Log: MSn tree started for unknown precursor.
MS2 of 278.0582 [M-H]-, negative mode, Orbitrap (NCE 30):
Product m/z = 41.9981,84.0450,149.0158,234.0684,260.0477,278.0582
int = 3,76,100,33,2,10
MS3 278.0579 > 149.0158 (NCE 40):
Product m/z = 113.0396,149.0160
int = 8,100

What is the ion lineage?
C14H13ClNO3- -(C5H7NO3)-> C9H6Cl-
{"formula": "C14H14ClNO3", "smiles": "O=C(O)C1CC1C(=O)NC1CCc2c(Cl)cccc21"}
